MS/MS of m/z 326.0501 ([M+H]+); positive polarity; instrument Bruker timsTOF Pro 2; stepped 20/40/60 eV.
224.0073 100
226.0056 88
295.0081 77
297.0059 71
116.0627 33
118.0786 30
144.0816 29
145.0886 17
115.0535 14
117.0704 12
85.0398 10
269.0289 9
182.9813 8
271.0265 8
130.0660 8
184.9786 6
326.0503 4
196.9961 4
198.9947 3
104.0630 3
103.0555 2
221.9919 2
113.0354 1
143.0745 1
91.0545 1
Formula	C13H16BrN3O2
Rdbe	7
Smiles	CNC(=O)NC(=O)CN1CCc2cc(Br)ccc2C1
